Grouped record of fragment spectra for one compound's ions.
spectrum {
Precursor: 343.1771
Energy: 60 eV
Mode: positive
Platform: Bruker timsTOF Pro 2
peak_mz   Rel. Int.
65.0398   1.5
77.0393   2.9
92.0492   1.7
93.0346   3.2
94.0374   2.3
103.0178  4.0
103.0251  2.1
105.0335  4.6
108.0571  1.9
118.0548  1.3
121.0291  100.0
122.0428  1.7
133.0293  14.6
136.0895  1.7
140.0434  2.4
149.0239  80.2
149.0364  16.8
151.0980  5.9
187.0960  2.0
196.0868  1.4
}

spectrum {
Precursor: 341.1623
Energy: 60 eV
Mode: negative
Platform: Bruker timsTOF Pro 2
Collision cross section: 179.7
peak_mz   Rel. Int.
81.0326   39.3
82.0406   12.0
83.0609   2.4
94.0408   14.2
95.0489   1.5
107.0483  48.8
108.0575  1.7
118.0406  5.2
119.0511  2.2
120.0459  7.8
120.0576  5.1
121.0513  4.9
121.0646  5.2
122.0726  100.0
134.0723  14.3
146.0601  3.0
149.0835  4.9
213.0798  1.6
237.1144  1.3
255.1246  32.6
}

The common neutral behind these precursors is 342.1698 from 343.1771 as [M+H]+; 342.1696 from 341.1623 as [M-H]-.
Formula:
C18H22N4O3
Label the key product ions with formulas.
from the [M+H]+ precursor, 151.0980 C7H11N4+; 149.0239 C8H5O3+; 133.0293 C8H5O2+; 121.0291 C7H5O2+; 105.0335 C7H5O+
Q: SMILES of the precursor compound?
CC(C)n1cnnc1C1CCCN(C(=O)c2cccc(C(=O)O)c2)C1
Compound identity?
3-{3-[4-(propan-2-yl)-4H-1,2,4-triazol-3-yl]piperidine-1-carbonyl}benzoic acid
